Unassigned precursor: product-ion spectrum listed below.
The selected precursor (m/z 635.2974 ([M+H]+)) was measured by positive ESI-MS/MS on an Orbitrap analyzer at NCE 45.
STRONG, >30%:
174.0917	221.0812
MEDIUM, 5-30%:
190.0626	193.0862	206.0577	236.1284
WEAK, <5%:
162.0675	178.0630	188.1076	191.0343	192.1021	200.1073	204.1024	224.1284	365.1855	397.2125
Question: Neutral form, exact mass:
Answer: 634.2890
Question: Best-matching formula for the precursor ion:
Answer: C35H43N2O9+
Question: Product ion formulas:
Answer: 221.0812 C12H13O4+; 190.0626 C11H10O3+; 174.0917 C11H12NO+
Question: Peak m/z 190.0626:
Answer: C11H10O3+
Question: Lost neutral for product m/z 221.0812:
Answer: C23H30N2O5
Question: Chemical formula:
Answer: C35H42N2O9
Question: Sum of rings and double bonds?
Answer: 16
Question: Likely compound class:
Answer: Yohimbine alkaloids
Question: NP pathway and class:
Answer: Alkaloids / Tryptophan alkaloids / Yohimbine-like alkaloids
Question: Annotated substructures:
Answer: ester; methoxy; tertiary amine; benzene ring; indole; piperidine
Question: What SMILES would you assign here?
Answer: COC(=O)C1C2CC3c4[nH]c5cc(OC)ccc5c4CCN3CC2CC(OC(=O)C=Cc2cc(OC)c(OC)c(OC)c2)C1OC
Question: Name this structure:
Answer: rescinnamine
